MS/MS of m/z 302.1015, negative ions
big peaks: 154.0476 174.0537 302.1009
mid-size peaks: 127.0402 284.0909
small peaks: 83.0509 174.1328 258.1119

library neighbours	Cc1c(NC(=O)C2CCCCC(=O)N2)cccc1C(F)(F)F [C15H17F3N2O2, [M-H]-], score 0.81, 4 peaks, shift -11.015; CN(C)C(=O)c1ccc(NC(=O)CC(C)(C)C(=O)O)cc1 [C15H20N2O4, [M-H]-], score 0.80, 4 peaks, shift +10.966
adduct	[M-H]-
candidate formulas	C14H16F3NO3 (+1.8 ppm), C17H15F2NO2 (+5.6 ppm), C13H22NO3PS (+9.8 ppm); 43 CHNOPSFCl formulas within 10 ppm
formula	C14H16F3NO3
precursor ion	C14H15F3NO3-
smiles	c1cc(C)c(NC(=O)CC(C)(C)C(=O)O)cc1C(F)(F)F
name	2,2-dimethyl-3-{[2-methyl-5-(trifluoromethyl)phenyl]carbamoyl}propanoic acid
instrument	Bruker timsTOF Pro 2
collision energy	20/40/60 eV combined
ccs	165.8
